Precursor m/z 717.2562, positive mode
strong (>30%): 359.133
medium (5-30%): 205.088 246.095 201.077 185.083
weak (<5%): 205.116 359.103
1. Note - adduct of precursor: [2M+H]+
2. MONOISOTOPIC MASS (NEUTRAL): 358.1241
3. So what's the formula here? C18H16F2N4O2
4. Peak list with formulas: 201.077 C10H9N4O+
5. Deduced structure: Cc1nc(-c2cccc(NC(=O)Cc3ccccc3OC(F)F)c2)n[nH]1
6. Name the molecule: 2-[2-(difluoromethoxy)phenyl]-N-[3-(5-methyl-1H-1,2,4-triazol-3-yl)phenyl]acetamide
7. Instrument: Bruker timsTOF Pro 2
8. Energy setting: stepped 20/40/60 eV
9. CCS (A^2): 250.3
